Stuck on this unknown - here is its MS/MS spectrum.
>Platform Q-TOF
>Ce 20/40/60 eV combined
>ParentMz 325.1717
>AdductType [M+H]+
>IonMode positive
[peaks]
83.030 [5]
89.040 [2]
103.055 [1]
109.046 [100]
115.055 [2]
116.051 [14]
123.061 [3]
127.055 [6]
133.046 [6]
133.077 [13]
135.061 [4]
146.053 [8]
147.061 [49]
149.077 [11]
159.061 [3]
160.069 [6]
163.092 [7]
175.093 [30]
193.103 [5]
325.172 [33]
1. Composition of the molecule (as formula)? C20H21FN2O
2. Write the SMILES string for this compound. N#Cc1ccc(CNCC2(c3ccc(F)cc3)CCOCC2)cc1
